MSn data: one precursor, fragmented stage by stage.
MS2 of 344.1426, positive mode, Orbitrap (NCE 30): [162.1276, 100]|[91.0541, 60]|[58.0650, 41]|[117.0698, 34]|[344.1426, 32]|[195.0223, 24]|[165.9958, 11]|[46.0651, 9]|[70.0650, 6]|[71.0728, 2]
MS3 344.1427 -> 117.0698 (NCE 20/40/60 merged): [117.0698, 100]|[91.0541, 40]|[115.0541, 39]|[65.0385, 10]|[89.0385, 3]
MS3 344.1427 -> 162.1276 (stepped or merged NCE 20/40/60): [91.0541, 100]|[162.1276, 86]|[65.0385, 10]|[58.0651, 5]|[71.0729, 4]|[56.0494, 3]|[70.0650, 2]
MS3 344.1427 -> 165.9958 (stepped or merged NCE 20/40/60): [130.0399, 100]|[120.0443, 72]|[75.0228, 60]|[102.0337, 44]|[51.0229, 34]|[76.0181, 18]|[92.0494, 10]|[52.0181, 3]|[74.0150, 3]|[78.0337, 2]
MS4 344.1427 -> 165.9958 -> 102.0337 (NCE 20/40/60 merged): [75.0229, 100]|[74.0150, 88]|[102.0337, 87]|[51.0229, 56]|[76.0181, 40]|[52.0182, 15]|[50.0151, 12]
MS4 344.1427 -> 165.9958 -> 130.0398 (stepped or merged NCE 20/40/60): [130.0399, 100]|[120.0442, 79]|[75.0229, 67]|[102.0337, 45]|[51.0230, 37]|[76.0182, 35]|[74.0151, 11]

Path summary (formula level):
C18H22N3O2S+ -(C9H13N3O2S)-> C9H9+
C18H22N3O2S+ -(C7H6N2O2S)-> C11H16N+
C18H22N3O2S+ -(C11H18N2)-> C7H4NO2S+ -(O2S)-> C7H4N+
Q: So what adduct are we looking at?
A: [M+H]+
Q: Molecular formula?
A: C18H21N3O2S
Q: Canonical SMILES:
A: c1(S(=O)(=O)NC(Cc2ccccc2)CN(C)C)ccc(C#N)cc1
